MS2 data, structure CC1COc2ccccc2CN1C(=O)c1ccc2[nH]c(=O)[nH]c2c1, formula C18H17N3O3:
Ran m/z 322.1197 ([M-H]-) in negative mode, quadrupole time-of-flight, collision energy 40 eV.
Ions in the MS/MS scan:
# M/Z;Rel. Int.;Ion
131.0251;2;C7H3N2O-
132.0329;18;C7H4N2O-
133.0409;56;C7H5N2O-
158.0359;2;C8H4N3O-
160.0275;3;C8H4N2O2-
162.0917;2;C10H12NO-
173.0724;11;
175.0511;7;C9H7N2O2-
201.0540;2;
216.0777;100;C11H10N3O2-
322.1196;7;C18H16N3O3-
